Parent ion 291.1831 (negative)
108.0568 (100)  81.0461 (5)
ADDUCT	[M-H]-
FORMULA	C15H24N4O2
SMILES	Cc1nnccc1NC(=O)NCCC1CCC(C)(C)CO1
INSTRUMENT	Bruker timsTOF Pro 2
COLLISION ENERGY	60 eV
CCS	179.1
